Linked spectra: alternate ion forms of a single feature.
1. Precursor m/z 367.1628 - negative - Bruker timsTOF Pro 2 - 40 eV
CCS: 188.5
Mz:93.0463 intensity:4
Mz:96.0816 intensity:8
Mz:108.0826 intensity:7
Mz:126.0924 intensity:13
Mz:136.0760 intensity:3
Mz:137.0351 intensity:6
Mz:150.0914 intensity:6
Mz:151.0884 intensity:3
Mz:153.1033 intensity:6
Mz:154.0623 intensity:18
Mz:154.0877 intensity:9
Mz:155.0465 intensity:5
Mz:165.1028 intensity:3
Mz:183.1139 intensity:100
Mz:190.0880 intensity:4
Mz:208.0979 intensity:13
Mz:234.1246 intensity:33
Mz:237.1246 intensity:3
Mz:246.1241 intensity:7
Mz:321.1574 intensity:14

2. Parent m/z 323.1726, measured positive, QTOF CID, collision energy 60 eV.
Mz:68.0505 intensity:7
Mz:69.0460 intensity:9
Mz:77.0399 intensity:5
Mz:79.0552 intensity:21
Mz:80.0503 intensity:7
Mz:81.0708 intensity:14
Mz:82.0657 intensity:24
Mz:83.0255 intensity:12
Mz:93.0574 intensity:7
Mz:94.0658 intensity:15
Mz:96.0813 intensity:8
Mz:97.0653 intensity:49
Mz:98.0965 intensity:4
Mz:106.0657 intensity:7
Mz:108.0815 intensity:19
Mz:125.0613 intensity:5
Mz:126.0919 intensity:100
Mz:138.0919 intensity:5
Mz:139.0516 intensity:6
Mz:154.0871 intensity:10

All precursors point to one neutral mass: 322.1646 from 367.1628 as [M+HCOO]-, 322.1653 from 323.1726 as [M+H]+.
Which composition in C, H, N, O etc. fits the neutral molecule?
C15H22N4O4
Fragmentation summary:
from the [M+H]+ precursor, 126.0919 C7H12NO+, 108.0815 C7H10N+, 97.0653 C6H9O+, 82.0657 C5H8N+, 79.0552 C6H7+
Canonical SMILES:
CNC(=O)C12CCOCC1CN(C(=O)CCc1nc(C)no1)C2
Which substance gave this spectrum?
(3aR,7aR)-N-methyl-2-[3-(3-methyl-1,2,4-oxadiazol-5-yl)propanoyl]-octahydropyrano[3,4-c]pyrrole-7a-carboxamide
